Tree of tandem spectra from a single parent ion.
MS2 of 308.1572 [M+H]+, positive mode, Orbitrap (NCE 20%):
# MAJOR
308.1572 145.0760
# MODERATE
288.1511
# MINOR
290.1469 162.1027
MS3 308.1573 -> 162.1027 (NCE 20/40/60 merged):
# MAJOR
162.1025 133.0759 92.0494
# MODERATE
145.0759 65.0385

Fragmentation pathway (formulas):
C16H20F2N3O+ -(C7H8F2O)-> C9H12N3+
Q: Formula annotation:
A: C16H19F2N3O
Q: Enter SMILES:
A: O=C(NCCc1nc2ccccc2[nH]1)C1CCCC(F)(F)C1
